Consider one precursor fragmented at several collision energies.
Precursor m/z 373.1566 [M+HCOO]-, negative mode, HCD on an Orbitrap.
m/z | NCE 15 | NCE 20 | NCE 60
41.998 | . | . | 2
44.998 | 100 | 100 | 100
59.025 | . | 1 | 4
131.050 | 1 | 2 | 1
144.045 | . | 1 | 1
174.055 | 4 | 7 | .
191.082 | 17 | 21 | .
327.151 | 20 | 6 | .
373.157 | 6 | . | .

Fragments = 327.151 C19H20FN2O2-, 191.082 C10H11N2O2-
Formula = C19H21FN2O2
Smiles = CC(Cc1ccccc1F)NC(=O)NC1Cc2ccccc2C1O
